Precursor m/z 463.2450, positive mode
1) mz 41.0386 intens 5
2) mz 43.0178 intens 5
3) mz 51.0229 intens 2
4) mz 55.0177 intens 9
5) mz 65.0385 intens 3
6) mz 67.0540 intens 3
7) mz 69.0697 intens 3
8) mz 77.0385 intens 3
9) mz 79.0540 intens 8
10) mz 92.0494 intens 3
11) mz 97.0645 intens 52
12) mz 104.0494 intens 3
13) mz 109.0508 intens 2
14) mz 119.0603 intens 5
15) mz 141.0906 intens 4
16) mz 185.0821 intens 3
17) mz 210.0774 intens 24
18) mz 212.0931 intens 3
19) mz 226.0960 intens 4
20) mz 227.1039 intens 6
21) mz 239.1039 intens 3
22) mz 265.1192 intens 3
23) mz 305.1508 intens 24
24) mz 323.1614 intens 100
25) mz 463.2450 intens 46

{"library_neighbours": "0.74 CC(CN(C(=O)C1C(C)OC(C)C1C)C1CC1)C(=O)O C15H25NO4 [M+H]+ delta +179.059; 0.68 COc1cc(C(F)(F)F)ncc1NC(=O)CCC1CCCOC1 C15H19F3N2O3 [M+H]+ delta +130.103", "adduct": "[M+H]+", "formula": "C25H30N6O3", "fragments": "323.1614 C17H19N6O+; 210.0774 C11H8N5+; 97.0645 C6H9O+", "smiles": "Nc1ccc(-c2nc(N3CC4CCC(C3)O4)c3cnn(C4CCC5(CC4)OCCO5)c3n2)cc1", "instrument": "Orbitrap ID-X, MSn scans merged into one pseudo-MS2", "collision_energy": "stepped or merged NCE 20/40/60"}
